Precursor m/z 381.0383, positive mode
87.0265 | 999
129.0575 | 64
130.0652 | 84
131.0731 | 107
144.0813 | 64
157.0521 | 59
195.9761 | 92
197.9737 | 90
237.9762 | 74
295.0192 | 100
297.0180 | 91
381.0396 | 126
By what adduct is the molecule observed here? [M+H]+
Provide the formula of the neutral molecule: C15H17BrN4OS
Rings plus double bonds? 9
functional_groups: amide; thioether; benzene ring; aryl bromide
Structure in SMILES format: Cc1c(C(=O)N(C)C2CCSC2)nnn1-c1cccc(Br)c1
MS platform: Bruker timsTOF Pro 2
Which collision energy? stepped 20/40/60 eV
Collision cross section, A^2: 184.6
